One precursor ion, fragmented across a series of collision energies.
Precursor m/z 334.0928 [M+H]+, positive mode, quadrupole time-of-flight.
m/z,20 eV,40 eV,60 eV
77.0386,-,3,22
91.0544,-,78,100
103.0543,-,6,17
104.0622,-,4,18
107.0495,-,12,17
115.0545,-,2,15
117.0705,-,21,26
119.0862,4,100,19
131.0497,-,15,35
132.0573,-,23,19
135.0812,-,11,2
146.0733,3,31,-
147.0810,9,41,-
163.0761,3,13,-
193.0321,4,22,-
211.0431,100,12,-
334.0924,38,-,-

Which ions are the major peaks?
193.0321 C10H9O2S+; 147.0810 C10H11O+; 132.0573 C9H8O+; 115.0545 C9H7+; 107.0495 C7H7O+; 104.0622 C8H8+; 103.0543 C8H7+; 91.0544 C7H7+
Formula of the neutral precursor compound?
C14H17F2NO4S
Can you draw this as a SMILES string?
CC1(C)Cc2cccc(S(=O)(=O)N3CC(OC(F)F)C3)c2O1
What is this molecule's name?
3-(difluoromethoxy)-1-[(2,2-dimethyl-2,3-dihydro-1-benzofuran-7-yl)sulfonyl]azetidine
